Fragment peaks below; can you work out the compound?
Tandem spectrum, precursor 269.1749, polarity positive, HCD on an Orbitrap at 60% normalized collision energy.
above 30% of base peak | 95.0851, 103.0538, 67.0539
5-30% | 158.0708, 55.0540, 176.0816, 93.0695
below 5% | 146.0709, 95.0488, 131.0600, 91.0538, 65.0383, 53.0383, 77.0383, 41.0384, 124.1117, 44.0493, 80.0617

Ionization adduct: [M+H]+. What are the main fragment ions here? 158.0708 C9H8N3+, 146.0709 C8H8N3+, 95.0851 C7H11+, 93.0695 C7H9+, 67.0539 C5H7+, 55.0540 C4H7+. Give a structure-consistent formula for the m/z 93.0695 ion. C7H9+. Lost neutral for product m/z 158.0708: C7H13N. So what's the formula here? C16H20N4. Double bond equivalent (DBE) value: 9. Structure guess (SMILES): c1ccc(-n2cnc(CNC3CC4CCC3C4)n2)cc1.
